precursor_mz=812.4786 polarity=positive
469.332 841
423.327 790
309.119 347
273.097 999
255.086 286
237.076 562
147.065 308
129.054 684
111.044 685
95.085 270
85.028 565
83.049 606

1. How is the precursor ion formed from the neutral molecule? [M+NH4]+
2. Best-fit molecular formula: C42H66O14
3. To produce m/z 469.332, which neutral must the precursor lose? C12H25NO10
4. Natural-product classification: Terpenoids / Triterpenoids / Ursane and Taraxastane triterpenoids
5. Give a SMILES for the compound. CC1CCC2(C(=O)O)CCC3(C(=O)O)C(=CCC4C5(C)CCC(OC6OC(C)C(OC7OC(CO)C(O)C(O)C7O)C(O)C6O)C(C)(C)C5CCC43C)C2C1C
6. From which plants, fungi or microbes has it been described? Adina rubella
7. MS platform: Orbitrap ID-X
8. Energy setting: stepped or merged NCE 15/20/30/60
